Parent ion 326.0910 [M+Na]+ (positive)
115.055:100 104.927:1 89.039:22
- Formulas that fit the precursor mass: C13H16F3N3S (+0.3 ppm), C18H13N3O2 (+3.3 ppm), C10H17N5O4S (+5.5 ppm), C8H19FN3O6P (+7.4 ppm), C13H11F2N7 (-8.6 ppm); 46 CHNOPSFCl formulas within 10 ppm
- Neutral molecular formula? C18H13N3O2
- How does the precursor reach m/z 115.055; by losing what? C9H6N3NaO2
- Functional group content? ester; benzene ring; pyridine; pyrazole; alkyne
- Identify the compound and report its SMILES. O=C(OCC#Cc1ccccc1)c1cccc(-n2cccn2)n1
- What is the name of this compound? 3-phenylprop-2-yn-1-yl 6-(1H-pyrazol-1-yl)pyridine-2-carboxylate
- Instrument: Bruker timsTOF Pro 2
- CE: 60 eV
- CCS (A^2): 241.8
